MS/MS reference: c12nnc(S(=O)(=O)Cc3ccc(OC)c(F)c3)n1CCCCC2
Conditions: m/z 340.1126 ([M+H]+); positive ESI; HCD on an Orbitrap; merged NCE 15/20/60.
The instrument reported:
340.1118 9
276.1504 100
261.1273 2
245.1321 12
244.1243 10
207.0801 3
190.0773 3
150.1022 8
139.0551 78
113.0580 3
109.0445 2
105.0331 7
96.0805 2
96.0553 5
95.0484 6
77.0382 3
55.0540 2
